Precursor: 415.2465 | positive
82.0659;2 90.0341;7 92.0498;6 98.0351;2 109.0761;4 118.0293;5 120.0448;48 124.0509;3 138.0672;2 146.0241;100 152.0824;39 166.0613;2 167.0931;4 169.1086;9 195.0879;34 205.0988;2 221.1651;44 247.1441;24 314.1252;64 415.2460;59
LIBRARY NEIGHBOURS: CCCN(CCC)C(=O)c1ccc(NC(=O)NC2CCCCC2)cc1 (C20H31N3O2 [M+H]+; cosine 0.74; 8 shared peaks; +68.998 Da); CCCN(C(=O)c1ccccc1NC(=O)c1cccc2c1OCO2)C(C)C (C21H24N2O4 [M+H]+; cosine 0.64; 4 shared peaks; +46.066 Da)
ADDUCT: [M+H]+
FORMULA: C21H30N6O3
FRAGMENTS: 314.1252 C15H16N5O3+; 221.1651 C13H21N2O+; 152.0824 C7H10N3O+; 146.0241 C8H4NO2+; 120.0448 C7H6NO+
SMILES: CCCN(CCC)C(=O)c1ccc(NC(=O)N2CCC(c3nc(=O)[nH][nH]3)CC2)cc1
INSTRUMENT: Bruker timsTOF Pro 2
COLLISION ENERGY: 20/40/60 eV combined
CCS: 195.9
